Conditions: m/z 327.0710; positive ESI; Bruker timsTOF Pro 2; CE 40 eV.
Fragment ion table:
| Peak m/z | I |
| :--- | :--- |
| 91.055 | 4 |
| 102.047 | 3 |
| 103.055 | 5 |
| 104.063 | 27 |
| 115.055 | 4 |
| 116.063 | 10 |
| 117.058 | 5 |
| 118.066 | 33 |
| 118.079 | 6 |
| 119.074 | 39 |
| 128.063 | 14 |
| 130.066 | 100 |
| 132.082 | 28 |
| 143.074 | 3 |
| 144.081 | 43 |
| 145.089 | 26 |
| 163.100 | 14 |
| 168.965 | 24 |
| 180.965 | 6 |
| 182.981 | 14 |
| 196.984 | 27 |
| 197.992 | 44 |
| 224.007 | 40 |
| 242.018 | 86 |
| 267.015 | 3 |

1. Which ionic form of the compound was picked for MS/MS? [M+H]+
2. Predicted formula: C14H19BrN2O2
3. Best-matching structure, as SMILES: CC(C)NC(=O)N1CCOC(c2ccccc2Br)C1
